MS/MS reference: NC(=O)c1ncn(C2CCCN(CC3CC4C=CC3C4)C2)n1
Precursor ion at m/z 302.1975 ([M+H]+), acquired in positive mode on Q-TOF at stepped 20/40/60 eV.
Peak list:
INTENSE (> 30 %) at m/z 124.113 [C8H14N+], 236.152 [C11H18N5O+], 302.198 [C16H24N5O+].
MODERATE (5–30 %) at m/z 79.055 [C6H7+], 82.066 [C5H8N+], 96.081 [C6H10N+], 166.134, 190.160 [C13H20N+].
FAINT (≤ 5 %) at m/z 77.039 [C6H5+], 84.082 [C5H10N+].
CCS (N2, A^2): 171.8
